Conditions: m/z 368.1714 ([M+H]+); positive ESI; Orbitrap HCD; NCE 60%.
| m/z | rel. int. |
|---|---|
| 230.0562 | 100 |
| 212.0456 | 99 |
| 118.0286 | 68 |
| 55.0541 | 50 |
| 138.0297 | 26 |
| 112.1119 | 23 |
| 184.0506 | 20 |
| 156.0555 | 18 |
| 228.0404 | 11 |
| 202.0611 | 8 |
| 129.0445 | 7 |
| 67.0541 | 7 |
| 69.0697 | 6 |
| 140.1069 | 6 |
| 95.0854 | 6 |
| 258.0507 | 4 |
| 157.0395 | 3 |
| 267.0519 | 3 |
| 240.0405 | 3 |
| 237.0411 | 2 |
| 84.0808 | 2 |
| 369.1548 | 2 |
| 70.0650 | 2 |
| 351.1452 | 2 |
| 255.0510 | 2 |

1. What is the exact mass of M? 367.1644
2. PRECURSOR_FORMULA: C19H22N5O3+
3. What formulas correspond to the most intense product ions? 212.0456 C11H6N3O2+; 184.0506 C10H6N3O+; 156.0555 C9H6N3+; 112.1119 C7H14N+; 55.0541 C4H7+
4. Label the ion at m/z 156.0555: C9H6N3+
5. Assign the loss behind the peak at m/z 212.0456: C8H16N2O
6. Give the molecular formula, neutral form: C19H21N5O3
7. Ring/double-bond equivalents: 12
8. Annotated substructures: amide, furan, imidazole, pyrimidine
9. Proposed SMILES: CC1CCCCCN1C(=O)c1cc(-c2ccco2)n2cnc(C(N)=O)c2n1
